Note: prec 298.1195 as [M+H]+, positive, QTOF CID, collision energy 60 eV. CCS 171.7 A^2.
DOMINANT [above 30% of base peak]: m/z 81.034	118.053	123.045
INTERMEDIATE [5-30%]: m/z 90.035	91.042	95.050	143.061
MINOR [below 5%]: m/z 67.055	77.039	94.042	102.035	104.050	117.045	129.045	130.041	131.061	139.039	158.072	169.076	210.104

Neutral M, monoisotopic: 297.1113. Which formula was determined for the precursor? C16H16N3O3+. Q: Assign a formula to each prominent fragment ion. 118.053 C7H6N2+; 104.050 C7H6N+; 102.035 C7H4N+; 95.050 C6H7O+; 91.042 C6H5N+; 90.035 C6H4N+; 81.034 C5H5O+; 77.039 C6H5+. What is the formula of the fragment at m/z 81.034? C5H5O+. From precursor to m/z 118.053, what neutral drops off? C9H10NO3. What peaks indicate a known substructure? 77.039 = phenyl. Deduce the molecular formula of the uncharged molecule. C16H15N3O3. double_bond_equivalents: 11. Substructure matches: amide; benzene ring; furan. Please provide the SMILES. CC(=O)Nc1ccccc1-c1noc(-c2cc(C)oc2C)n1. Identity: N-{2-[5-(2,5-dimethylfuran-3-yl)-1,2,4-oxadiazol-3-yl]phenyl}acetamide.
